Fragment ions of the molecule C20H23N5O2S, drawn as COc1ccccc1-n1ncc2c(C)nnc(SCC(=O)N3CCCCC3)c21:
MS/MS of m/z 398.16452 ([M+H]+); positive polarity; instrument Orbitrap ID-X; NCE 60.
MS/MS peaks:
151.02026	5
166.03114	2
211.07327	2
212.08099	3
221.08153	3	C13H9N4+
224.06879	18
225.07662	11	C12H9N4O+
226.09663	2
237.07663	5	C13H9N4O+
239.09224	2	C13H11N4O+
241.05253	5
242.03805	5	C12H8N3OS+
252.10001	2
254.06172	2
270.05659	29
285.08024	100	C14H13N4OS+
313.07521	23	C15H13N4O2S+
